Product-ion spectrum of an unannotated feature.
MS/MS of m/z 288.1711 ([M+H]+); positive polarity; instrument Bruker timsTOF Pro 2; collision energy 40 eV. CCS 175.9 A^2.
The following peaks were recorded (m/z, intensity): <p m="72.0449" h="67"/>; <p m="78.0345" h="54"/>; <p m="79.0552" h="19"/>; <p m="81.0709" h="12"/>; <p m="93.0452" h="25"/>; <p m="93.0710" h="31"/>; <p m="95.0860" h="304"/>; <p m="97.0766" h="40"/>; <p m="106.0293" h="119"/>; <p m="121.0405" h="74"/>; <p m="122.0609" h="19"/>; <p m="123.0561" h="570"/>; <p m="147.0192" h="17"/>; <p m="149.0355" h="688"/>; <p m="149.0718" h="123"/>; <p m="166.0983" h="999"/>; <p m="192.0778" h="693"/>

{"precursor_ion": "C16H22N3O2+", "formula": "C16H21N3O2", "groups": "amide, pyridine", "smiles": "CN(C)C(=O)c1ccc(NC(=O)CC2=CCCCC2)nc1"}
